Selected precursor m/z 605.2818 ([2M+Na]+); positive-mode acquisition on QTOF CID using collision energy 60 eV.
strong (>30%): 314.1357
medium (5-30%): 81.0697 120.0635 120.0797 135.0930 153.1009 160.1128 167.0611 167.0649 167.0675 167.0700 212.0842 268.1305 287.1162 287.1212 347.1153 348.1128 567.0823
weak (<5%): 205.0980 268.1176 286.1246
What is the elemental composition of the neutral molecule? C16H21NO4
Elemental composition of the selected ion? C32H42N2NaO8+
Annotate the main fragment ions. 314.1357 C16H21NNaO4+, 167.0700 C9H11O3+, 160.1128 C11H14N+
Which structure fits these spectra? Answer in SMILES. COCC1(C(=O)NC(Cc2ccccc2)C(=O)O)CCC1
Best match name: 2-{[1-(methoxymethyl)cyclobutyl]formamido}-3-phenylpropanoic acid
